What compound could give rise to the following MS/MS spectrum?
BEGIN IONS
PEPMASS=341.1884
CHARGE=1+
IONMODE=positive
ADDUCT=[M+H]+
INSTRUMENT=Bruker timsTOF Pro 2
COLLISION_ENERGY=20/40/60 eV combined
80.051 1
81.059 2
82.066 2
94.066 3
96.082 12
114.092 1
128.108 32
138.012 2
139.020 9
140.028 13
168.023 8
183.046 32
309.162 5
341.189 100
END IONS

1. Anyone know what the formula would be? C17H25FN2O4
2. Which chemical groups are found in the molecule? amide; methoxy; tertiary amine; benzene ring; pyrrolidine; aryl fluoride
3. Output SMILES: COc1ccc(F)c(C(=O)N(C)CC2CC(OC)CN2C)c1OC
4. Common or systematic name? 6-fluoro-2,3-dimethoxy-N-{[(2S,4S)-4-methoxy-1-methylpyrrolidin-2-yl]methyl}-N-methylbenzamide
